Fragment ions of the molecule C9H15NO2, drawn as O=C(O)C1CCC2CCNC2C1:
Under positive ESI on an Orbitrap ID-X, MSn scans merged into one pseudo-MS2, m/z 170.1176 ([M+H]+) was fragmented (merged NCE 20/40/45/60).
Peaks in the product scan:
67.0540 / 3 "C5H7+"; 79.0540 / 10 "C6H7+";
81.0697 / 3 "C6H9+"; 82.0649 / 18 "C5H8N+";
91.0541 / 3 "C7H7+"; 107.0853 / 7 "C8H11+";
124.1119 / 14 "C8H14N+"; 152.1068 / 29 "C9H14NO+";
170.1176 / 100 "C9H16NO2+"
